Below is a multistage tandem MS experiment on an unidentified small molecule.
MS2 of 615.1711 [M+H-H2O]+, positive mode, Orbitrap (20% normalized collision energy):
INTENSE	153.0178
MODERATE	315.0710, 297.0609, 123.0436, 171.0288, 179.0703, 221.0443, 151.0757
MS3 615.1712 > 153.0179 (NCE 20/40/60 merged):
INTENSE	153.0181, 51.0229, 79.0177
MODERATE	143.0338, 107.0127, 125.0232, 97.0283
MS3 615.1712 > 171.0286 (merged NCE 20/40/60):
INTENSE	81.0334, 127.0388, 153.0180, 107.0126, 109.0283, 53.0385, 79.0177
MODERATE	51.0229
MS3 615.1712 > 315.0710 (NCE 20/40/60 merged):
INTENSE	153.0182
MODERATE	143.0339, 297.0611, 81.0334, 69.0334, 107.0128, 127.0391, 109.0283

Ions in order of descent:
C30H31O14+ -(C23H26O10)-> C7H5O4+
C30H31O14+ -(C23H24O9)-> C7H7O5+
C30H31O14+ -(C17H16O5)-> C13H15O9+
What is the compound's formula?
C30H32O15
Structure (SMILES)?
CC12CC3(O)OC(O1)C1(COC(=O)c4ccccc4)C3CC21OC1OC(COC(=O)c2cc(O)c(O)c(O)c2)C(O)C(O)C1O
Which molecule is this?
galloylpaeoniflorin
Family-level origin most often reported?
Paeoniaceae
